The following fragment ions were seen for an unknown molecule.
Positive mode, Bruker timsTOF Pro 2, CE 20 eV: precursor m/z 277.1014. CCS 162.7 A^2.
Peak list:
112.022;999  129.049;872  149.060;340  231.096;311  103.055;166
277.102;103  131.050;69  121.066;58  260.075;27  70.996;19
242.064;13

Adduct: [M+H]+. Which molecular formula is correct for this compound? C14H16N2O2S. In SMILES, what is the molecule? Cc1nc(CNC(C)(C(=O)O)c2ccccc2)cs1.
